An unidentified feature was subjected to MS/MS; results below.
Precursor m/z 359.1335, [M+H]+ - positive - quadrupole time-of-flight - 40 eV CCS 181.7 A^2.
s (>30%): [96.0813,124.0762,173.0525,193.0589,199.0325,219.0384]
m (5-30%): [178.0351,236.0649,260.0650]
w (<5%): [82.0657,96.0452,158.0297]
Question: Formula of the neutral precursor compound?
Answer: C15H17F3N4O3
Question: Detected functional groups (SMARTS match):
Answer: lactam, methoxy, urea, pyridine, trifluoromethyl
Question: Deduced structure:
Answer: COc1cc(C(F)(F)F)ncc1NC(=O)NC1CC(=O)N(C2CC2)C1
